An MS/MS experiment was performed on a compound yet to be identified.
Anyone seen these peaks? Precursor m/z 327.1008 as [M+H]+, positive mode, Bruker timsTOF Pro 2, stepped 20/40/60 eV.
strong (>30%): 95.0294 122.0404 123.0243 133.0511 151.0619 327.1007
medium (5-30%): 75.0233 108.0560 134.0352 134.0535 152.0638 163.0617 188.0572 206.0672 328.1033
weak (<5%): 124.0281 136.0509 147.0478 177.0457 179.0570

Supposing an [M+H]+ ion, M works out to 327.1008 - 1.0073 = 326.0935 Da.
79 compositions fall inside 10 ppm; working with C15H11FN6O2 (+2.4 ppm; RDBE 13).
Here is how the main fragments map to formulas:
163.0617 C7H7N4O+, loss of C8H5FN2O
151.0619 C6H7N4O+, loss of C9H5FN2O
134.0352 C6H4N3O+, loss of C9H8FN3O
133.0511 C6H5N4+, loss of C9H7FN2O2
95.0294 C6H4F+, loss of C9H8N6O2
Each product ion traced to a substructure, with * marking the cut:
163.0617 *Cn1cnc2c(cnn2C)c1=O
151.0619 *n1cnc2c(cnn2C)c1=O
95.0294 *c1ccc(F)cc1
Confirmed: Cn1ncc2c(=O)n(Cc3noc(-c4ccc(F)cc4)n3)cnc21 (C15H11FN6O2).
